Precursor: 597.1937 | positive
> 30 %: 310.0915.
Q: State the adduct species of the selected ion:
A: [2M+Na]+
Q: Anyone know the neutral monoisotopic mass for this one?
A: 287.1018
Q: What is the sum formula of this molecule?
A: C13H13N5O3
Q: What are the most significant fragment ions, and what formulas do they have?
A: 310.0915 C13H13N5NaO3+
Q: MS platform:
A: Bruker timsTOF Pro 2
Q: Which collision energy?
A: 40 eV
Q: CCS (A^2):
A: 213.3
